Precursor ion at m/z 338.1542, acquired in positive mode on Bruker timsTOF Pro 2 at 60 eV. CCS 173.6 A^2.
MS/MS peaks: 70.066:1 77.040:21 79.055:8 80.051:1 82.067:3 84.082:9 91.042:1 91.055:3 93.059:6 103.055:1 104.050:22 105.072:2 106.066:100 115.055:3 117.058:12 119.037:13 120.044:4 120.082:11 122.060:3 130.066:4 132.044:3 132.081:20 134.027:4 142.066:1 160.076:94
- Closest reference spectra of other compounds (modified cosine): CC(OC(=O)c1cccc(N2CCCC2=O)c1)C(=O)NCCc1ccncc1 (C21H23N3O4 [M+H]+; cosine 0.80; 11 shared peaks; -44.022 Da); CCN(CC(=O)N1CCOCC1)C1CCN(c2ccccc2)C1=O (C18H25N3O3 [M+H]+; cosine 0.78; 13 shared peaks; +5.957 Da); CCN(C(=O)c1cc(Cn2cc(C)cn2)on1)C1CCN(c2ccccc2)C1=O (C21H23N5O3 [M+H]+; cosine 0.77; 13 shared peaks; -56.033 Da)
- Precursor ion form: [M+H]+
- What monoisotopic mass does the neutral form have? 337.1460
- Candidate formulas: C13H21F6NO2 (-2.1 ppm), C10H22F3N3O6 (+2.5 ppm), C16H23N3O3S (+2.7 ppm), C13H22ClF2N5O (-3.5 ppm), C11H23F4N3O2S (+6.6 ppm); 47 CHNOPSFCl formulas within 10 ppm
- Which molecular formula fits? C16H23N3O3S
- Give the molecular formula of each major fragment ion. 160.076 C10H10NO+, 132.081 C9H10N+, 106.066 C7H8N+, 104.050 C7H6N+, 77.040 C6H5+
- What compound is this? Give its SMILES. CCN(C1CCN(c2ccccc2)C1=O)S(=O)(=O)N1CCCC1
